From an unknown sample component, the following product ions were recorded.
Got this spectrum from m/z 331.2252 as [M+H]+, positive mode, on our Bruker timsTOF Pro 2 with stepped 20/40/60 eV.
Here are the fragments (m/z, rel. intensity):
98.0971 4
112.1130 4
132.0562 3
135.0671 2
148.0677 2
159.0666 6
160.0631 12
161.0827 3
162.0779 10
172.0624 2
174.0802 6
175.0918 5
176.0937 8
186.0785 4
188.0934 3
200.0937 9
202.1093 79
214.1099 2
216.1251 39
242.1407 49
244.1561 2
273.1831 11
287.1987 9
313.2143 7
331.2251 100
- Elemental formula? C17H26N6O
- Annotated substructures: alcohol; tertiary amine; aniline nitrogen; piperazine; imidazole; pyrimidine
- Structure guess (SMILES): C1CC1n1cnc2c(N3CCN(CC(C)(C)O)C(C)C3)ncnc21
